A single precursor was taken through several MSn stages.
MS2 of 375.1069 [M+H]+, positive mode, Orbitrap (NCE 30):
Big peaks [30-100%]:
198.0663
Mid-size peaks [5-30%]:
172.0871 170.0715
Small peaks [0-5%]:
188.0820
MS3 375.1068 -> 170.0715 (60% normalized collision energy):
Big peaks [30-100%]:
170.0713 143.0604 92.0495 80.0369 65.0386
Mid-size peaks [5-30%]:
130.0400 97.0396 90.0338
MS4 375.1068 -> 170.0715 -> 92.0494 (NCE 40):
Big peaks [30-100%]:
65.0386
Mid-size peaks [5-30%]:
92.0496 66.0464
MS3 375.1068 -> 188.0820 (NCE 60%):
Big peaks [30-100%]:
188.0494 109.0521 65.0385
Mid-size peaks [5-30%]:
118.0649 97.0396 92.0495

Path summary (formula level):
C18H14F3N4O2+ -(C8H6F3NO2)-> C10H8N3+ -(C4H2N2)-> C6H6N+
What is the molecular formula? C18H13F3N4O2. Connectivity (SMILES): O=C(Nc1ccc(OC(F)F)cc1F)c1cccc(Nc2ncccn2)c1.
